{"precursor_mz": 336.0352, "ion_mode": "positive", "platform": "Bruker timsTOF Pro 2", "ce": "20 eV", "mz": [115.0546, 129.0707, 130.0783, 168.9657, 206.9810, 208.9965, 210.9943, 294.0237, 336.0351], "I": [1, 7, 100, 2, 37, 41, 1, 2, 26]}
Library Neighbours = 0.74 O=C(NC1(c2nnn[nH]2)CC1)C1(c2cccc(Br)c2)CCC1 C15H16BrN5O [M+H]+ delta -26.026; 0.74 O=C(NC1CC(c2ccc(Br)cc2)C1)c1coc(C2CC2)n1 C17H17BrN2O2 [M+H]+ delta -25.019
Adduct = [M+H]+
Formula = C14H14BrN3O2
Smiles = Cc1nc(C(=O)N2CC(Cc3ccc(Br)cc3)C2)no1
